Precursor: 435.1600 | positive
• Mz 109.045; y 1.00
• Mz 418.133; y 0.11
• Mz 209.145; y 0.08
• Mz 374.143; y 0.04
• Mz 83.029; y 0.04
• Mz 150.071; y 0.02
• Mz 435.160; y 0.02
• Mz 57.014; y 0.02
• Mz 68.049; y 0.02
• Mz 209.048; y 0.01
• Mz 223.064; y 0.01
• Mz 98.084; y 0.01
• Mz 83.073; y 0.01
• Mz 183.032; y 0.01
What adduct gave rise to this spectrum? [M+H]+. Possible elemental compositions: C22H19F5N4 (-0.6 ppm), C21H24ClFN4O3 (+1.4 ppm), C29H22O4 (+2.1 ppm), C12H28FN6O6PS (+3.4 ppm), C15H24F5N4O3P (+4.8 ppm); 105 CHNOPSFCl formulas within 5 ppm. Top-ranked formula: C21H24ClFN4O3. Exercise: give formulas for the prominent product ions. 418.133 C21H22ClFN3O3+; 374.143 C20H22ClFN3O+; 209.145 C12H18FN2+; 109.045 C7H6F+. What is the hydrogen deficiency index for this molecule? 11. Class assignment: Benzenoids > Benzene and substituted derivatives > N-phenylureas. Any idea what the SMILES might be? CC1CN(Cc2ccc(F)cc2)CCN1C(=O)COc1ccc(Cl)cc1NC(N)=O. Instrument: Orbitrap ID-X, MSn scans merged into one pseudo-MS2. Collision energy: stepped or merged NCE 15/20/40/60.
